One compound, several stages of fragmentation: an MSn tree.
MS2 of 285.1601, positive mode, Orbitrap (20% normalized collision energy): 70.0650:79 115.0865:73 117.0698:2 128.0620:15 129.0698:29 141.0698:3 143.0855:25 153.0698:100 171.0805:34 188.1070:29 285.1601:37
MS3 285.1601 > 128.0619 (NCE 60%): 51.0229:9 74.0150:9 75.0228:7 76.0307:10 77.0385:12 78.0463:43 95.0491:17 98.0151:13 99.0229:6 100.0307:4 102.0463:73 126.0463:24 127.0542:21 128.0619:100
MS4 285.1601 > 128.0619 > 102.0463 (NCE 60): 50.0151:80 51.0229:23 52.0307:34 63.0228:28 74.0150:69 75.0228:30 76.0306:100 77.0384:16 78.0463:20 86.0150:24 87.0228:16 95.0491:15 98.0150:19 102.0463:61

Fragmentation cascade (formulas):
C17H21N2O2+ -(C7H13N2O2)-> C10H8+ -(C2H2)-> C8H6+
1. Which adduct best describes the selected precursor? [M+H]+
2. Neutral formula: C17H20N2O2
3. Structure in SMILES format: c1ccc2c(c1)C(NC(=O)C1CCCN1)C(OCC#C)C2
